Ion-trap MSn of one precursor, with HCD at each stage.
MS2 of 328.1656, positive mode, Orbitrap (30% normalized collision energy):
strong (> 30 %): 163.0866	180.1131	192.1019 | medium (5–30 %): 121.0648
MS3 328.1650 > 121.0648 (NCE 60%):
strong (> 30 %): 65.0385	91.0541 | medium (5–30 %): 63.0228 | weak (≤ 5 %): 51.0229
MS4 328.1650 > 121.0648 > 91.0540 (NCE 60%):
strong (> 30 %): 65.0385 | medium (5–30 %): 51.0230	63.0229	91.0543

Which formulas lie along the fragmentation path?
C18H22N3O3+ -(C10H13N3O2)-> C8H9O+ -(CH2O)-> C7H7+
Adduct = [M+H]+
Formula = C18H21N3O3
Smiles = COc1ccccc1CC(=O)NCCn1nc(C2CC2)ccc1=O
